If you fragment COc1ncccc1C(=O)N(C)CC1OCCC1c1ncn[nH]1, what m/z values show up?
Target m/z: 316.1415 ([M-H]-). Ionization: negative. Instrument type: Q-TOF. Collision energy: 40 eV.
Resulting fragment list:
78.035(60) / 93.045(8) / 94.029(16) / 94.040(5) / 107.049(21) / 108.041(6) /
108.046(38) / 120.056(100) / 122.072(5) / 133.040(7) / 135.068(5) / 151.050(33) /
161.037(7) / 165.065(34) / 214.059(6) / 239.080(25) / 254.106(9)
